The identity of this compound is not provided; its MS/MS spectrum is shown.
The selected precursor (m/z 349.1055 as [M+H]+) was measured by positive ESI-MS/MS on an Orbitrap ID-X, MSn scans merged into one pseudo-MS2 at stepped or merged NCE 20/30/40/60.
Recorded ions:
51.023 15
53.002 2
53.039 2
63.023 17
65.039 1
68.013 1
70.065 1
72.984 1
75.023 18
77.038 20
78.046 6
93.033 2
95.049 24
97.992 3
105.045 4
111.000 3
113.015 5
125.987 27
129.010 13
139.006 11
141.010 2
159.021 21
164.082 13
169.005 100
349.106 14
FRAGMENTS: 169.005 C8H6ClO2+; 164.082 C8H10N3O+; 129.010 C6H6ClO+; 125.987 C6H3ClO+; 78.046 C6H6+; 77.038 C6H5+; 75.023 C6H3+; 51.023 C4H3+
DIAGNOSTIC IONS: 77.038 = phenyl
FORMULA: C16H17ClN4O3
RDBE: 10
GROUPS: amide, methoxy, benzene ring, pyrrolidine, pyrimidine, aryl chloride
SMILES: COc1cc(C(=O)NC2CCN(c3cc(=O)[nH]cn3)C2)ccc1Cl
